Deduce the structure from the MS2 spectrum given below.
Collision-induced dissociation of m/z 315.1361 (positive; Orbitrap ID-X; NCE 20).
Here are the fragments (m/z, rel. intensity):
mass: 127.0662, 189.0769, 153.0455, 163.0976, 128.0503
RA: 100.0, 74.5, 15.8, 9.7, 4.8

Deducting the [M+H]+ adduct from the precursor gives 315.1361 - 1.0073 = 314.1288 Da.
formula_candidates=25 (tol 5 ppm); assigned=C15H15FN6O; error=-1.0 ppm; rdbe=11
MS2 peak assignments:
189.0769 C9H9N4O+, loss of C6H7FN2
163.0976 C8H11N4+, loss of C7H5FN2O
153.0455 C7H6FN2O+, loss of C8H10N4
127.0662 C6H8FN2+, loss of C9H8N4O
The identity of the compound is Cc1nn(C)c2ncc(NC(=O)NCc3ncccc3F)cc12, formula C15H15FN6O.
